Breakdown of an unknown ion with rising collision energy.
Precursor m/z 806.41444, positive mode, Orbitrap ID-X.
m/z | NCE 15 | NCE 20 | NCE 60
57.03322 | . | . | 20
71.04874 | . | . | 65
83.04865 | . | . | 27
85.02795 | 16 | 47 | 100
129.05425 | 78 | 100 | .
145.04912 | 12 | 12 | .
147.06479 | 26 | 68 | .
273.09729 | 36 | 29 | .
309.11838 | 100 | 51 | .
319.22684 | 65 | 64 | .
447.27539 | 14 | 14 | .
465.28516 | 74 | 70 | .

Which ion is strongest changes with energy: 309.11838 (C12H21O9+) at the low end, 85.02795 (C4H5O2+) at the high end.
{"adduct": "[M+NH4]+", "fragments": "465.28516 C26H41O7+, 447.27539 C26H39O6+, 319.22684 C20H31O3+, 309.11838 C12H21O9+, 273.09729 C12H17O7+, 147.06479 C6H11O4+, 145.04912 C6H9O4+, 129.05425 C6H9O3+", "formula": "C38H60O17", "smiles": "C=C1CC23CCC4C(C)(C(=O)OC5OC(CO)C(O)C(O)C5O)CCCC4(C)C2CCC1(OC1OC(CO)C(O)C(O)C1OC1OC(C)C(O)C(O)C1O)C3", "name": "Dulcoside A", "reported_from": "Stevia rebaudiana"}
